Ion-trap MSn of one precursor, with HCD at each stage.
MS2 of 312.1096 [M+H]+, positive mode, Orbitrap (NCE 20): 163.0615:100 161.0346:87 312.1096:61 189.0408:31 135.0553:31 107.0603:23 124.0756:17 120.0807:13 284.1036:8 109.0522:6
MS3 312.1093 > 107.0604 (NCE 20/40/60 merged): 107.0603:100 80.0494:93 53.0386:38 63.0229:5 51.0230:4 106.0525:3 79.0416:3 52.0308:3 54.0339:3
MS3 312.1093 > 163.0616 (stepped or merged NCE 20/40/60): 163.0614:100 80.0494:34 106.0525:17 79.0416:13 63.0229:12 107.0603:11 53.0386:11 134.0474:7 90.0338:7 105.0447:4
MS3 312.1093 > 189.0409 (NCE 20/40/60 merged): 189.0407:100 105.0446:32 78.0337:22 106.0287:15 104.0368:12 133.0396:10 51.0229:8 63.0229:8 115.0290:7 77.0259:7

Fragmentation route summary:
C15H14N5O3+ -(C9H7N3O3)-> C6H7N2+
C15H14N5O3+ -(C8H7NO2)-> C7H7N4O+
C15H14N5O3+ -(C7H9NO)-> C8H5N4O2+
FORMULA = C15H13N5O3
SMILES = COc1ccc(NC(=O)Nc2ccc3[nH]nnc(=O)c3c2)cc1
